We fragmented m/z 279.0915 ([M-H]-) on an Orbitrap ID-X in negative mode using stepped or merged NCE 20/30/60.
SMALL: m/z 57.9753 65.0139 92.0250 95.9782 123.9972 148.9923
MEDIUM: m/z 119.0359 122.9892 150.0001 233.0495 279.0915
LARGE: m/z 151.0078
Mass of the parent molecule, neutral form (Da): 280.0994
Propose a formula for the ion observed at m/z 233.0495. C10H9N4OS-
Molecular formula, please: C12H16N4O2S
Canonical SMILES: CCOC(=O)CCC(C)Sc1nc2ncncc2[nH]1
